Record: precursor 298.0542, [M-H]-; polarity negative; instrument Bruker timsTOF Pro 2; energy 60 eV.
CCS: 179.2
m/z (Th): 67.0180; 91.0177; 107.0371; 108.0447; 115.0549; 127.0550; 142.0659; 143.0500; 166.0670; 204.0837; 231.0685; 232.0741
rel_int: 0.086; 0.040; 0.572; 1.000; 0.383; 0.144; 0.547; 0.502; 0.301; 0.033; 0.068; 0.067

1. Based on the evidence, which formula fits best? C16H13NO3S
2. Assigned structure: O=S(=O)(Nc1cccc(O)c1)c1ccc2ccccc2c1
